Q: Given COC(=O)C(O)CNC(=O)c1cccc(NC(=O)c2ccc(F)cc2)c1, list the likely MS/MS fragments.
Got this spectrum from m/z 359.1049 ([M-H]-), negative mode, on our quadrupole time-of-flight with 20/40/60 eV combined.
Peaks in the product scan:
strong (>30%): 299.085 359.106
medium (5-30%): 95.030 139.021 214.068
weak (<5%): 203.046 213.060 281.073
